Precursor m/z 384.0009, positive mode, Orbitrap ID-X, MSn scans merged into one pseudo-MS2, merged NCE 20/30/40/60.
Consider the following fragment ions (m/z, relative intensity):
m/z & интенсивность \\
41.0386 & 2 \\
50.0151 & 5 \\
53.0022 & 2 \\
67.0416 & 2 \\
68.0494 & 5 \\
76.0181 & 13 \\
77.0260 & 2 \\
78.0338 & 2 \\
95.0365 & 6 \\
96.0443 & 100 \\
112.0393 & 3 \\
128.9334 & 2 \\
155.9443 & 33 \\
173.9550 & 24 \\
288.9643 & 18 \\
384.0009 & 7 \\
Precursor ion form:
[M+H]+
Based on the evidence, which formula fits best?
C14H14BrN3O3S
Which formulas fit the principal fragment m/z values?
288.9643 C9H10BrN2O2S+, 155.9443 C5H3BrN+, 96.0443 C5H6NO+, 95.0365 C5H5NO+, 76.0181 C5H2N+, 68.0494 C4H6N+, 50.0151 C4H2+
Connectivity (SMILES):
O=S(=O)(c1cncc(Br)c1)N1CCC(Oc2ccncc2)C1
